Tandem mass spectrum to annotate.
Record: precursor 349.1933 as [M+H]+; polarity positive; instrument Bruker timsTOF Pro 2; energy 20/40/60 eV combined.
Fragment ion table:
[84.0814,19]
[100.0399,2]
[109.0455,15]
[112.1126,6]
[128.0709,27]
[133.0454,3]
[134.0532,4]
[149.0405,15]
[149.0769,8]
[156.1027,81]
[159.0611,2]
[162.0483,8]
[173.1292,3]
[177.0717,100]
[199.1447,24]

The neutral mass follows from [M+H]+ as 349.1933 - 1.0073 = 348.1860 Da.
We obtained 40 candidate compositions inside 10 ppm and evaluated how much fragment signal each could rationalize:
C19H25FN2O3 +3.2 ppm, 100%
C13H26FN6O2P +6.1 ppm, 62%
C12H22F2N8O2 +7.6 ppm, 62%
Looks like C19H25FN2O3 is the answer: fragments fit, +3.2 ppm, RDBE 8.
Fragment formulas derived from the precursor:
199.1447 C10H19N2O2+, loss of C9H7FO
177.0717 C11H10FO+, loss of C8H16N2O2
162.0483 C10H7FO+, loss of C9H19N2O2
156.1027 C8H14NO2+, loss of C11H12FNO
149.0769 C10H10F+, loss of C9H16N2O3
149.0405 C9H6FO+, loss of C10H20N2O2
128.0709 C6H10NO2+, loss of C13H16FNO
109.0455 C7H6F+, loss of C12H20N2O3; fluorobenzyl
84.0814 C5H10N+, loss of C14H16FNO3; tetrahydropyridinium (piperidine type)
Structural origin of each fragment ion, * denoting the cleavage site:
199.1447 *C(C)NC(=O)N1CCC(OCC)CC1
177.0717 *C(C)c1oc2ccc(F)cc2c1C
156.1027 *C(=O)N1CCC(OCC)CC1
149.0405 *c1oc2ccc(F)cc2c1C
Assigned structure CCOC1CCN(C(=O)NC(C)c2oc3ccc(F)cc3c2C)CC1; molecular formula C19H25FN2O3.
